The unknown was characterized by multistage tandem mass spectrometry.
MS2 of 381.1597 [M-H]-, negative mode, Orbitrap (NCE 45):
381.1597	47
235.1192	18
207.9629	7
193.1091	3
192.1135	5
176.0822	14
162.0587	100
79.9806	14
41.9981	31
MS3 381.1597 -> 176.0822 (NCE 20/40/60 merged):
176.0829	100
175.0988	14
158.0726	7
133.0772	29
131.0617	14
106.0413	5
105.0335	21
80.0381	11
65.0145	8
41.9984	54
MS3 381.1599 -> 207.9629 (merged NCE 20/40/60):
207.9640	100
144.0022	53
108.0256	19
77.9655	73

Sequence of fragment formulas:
C17H25N4O4S- -(C8H15NO3S)-> C9H10N3O-
1. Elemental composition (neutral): C17H26N4O4S
2. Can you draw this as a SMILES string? CC(=O)NCC1CCn2ncc(C(=O)NS(=O)(=O)C3CCCCC3)c2C1
